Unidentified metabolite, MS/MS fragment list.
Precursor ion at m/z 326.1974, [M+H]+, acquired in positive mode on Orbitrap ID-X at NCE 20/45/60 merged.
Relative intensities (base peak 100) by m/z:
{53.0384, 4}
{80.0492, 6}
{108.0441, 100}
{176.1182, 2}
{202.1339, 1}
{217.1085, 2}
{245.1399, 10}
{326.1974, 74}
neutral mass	325.1903
precursor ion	C18H24N5O+
fragments	245.1399 C13H17N4O+, 108.0441 C6H6NO+, 80.0492 C5H6N+
formula	C18H23N5O
rdbe	10
groups	amide, aniline nitrogen, piperazine
smiles	Cn1cccc1C(=O)N1CCN(c2cc3c(nn2)CCCC3)CC1
